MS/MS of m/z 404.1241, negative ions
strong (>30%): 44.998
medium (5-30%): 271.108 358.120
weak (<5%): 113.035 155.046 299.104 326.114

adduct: [M+HCOO]-
neutral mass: 359.1270
candidate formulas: C11H23F2N5O2S2 (-0.6 ppm), C13H27ClFN3OS2 (-2.5 ppm), C21H17N3O3 (-3.0 ppm); 44 CHNOPSFCl formulas within 5 ppm
formula: C21H17N3O3
fragments: 358.120 C21H16N3O3-, 44.998 CHO2-
rdbe: 15
smiles: O=C(NCc1ncccn1)c1ccc2c(c1)CC(c1ccccc1)OC2=O
instrument: Orbitrap ID-X
collision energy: NCE 15
